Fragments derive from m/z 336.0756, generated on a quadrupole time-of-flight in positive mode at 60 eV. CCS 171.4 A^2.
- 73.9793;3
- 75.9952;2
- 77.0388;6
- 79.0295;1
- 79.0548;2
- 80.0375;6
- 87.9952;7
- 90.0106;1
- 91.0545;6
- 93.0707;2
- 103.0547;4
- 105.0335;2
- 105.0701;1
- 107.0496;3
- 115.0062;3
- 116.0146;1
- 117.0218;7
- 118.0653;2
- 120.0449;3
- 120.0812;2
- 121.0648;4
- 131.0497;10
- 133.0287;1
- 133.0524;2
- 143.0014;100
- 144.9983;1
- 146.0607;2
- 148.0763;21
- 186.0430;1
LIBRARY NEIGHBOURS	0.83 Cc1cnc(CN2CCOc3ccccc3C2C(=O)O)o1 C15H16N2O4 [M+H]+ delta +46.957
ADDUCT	[M+H]+
FORMULA	C15H14ClN3O4
FRAGMENTS	148.0763 C9H10NO+; 143.0014 C5H4ClN2O+; 131.0497 C9H7O+
DIAGNOSTIC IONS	91.0545 = benzyl/tropylium; 77.0388 = phenyl
SMILES	C1CN(C(=O)c2c(Cl)cnn2C)C(C(=O)O)c2ccccc2O1
